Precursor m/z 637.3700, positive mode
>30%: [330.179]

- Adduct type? [2M+Na]+
- Write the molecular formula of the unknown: C16H25N3O3
- Precursor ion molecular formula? C32H50N6NaO6+
- Can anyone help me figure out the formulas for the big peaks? 330.179 C16H25N3NaO3+
- Instrument: Bruker timsTOF Pro 2
- Collision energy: 60 eV
- Collision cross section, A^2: 261.8
